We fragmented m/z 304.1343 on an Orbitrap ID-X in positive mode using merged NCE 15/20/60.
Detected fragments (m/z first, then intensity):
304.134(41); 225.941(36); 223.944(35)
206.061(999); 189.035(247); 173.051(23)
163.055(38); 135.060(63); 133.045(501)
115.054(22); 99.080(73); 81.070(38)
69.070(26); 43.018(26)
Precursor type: [M+H]+. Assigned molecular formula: C17H18FNO3. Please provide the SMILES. C1(C)(NC(=O)c2ccc(-c3ccc(F)cc3)o2)CCOCC1.
